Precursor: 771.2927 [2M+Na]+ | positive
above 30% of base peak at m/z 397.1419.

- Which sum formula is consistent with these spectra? C19H23ClN4O2
- Ring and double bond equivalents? 10
- Which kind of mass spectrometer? Bruker timsTOF Pro 2
- CE: 40 eV
- CCS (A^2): 277.6
